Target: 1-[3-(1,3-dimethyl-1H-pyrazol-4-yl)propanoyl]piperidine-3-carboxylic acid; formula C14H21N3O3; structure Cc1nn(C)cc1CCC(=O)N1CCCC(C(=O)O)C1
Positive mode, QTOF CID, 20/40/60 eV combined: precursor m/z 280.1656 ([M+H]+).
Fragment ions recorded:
68.0499 6 C4H6N+
84.0811 17 C5H10N+
109.0769 100 C6H9N2+
112.0767 13 C6H10NO+
123.0929 2 C7H11N2+
130.0873 32 C6H12NO2+
151.0876 15 C8H11N2O+
262.1546 4 C14H20N3O2+
280.1663 71 C14H22N3O3+
CCS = 163.3
